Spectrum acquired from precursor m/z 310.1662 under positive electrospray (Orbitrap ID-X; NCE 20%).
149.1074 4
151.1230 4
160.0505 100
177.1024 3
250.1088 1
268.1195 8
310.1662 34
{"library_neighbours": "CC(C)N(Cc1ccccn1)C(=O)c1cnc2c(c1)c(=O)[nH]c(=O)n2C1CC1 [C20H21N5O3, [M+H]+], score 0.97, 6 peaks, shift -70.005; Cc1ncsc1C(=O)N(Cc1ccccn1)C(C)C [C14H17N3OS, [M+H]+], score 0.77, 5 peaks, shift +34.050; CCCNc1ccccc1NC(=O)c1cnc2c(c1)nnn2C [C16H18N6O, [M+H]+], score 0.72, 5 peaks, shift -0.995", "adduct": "[M+H]+", "formula": "C17H19N5O", "neutral_losses": "C3H6 (propene) to 268.1195", "smiles": "Cc1[nH]nc2ncc(C(=O)N(Cc3ccccn3)C(C)C)cc12"}
